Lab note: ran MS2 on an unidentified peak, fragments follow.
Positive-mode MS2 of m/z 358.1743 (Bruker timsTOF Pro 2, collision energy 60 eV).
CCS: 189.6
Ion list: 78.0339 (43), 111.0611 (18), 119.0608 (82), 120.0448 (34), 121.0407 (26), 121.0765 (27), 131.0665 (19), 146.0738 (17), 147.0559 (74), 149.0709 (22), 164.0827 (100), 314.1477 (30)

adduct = [M+H]+
neutral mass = 357.1664
precursor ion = C17H23F3N3O2+
formula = C17H22F3N3O2
smiles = c1(C(=O)NC2CCCCC2C(F)(F)F)ccc(N2CCOCC2)nc1
